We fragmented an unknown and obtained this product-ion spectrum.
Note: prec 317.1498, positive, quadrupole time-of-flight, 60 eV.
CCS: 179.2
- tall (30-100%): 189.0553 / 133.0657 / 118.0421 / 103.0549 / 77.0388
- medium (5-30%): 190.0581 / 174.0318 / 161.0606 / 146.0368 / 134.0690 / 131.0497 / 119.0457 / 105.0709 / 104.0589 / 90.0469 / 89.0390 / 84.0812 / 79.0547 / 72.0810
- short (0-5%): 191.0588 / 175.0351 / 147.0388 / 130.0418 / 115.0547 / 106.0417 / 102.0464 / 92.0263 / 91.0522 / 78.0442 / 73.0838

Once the [M+H]+ adduct is accounted for, M = 317.1498 - 1.0073 = 316.1425 Da.
The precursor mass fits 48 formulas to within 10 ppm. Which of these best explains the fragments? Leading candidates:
C17H20N2O4 +0.7 ppm, 95%
C15H22F2N2OS +1.4 ppm, 90%
C10H20N8O2S -1.5 ppm, 90%
C12H21ClN6O2 +3.4 ppm, 88%
C10H17FN8O3 +5.6 ppm, 95%
Candidate C17H20N2O4 preferred (+0.7 ppm, RDBE 9); candidates such as C10H17FN8O3 achieve the same coverage only with more heteroatom kinds.
Interpreting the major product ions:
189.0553 C11H9O3+, loss of C6H12N2O
133.0657 C9H9O+, loss of C8H12N2O3
118.0421 C8H6O+, loss of C9H15N2O3
103.0549 C8H7+, loss of C9H14N2O4
77.0388 C6H5+, loss of C11H16N2O4; phenyl
Fragment-to-structure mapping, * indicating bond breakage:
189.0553 *C(=O)c1oc2c(OC)cccc2c1C
133.0657 *c1oc2c(*)cccc2c1C
Candidate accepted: C1CCCN1C(=O)CNC(=O)c1oc2c(OC)cccc2c1C, C17H20N2O4.
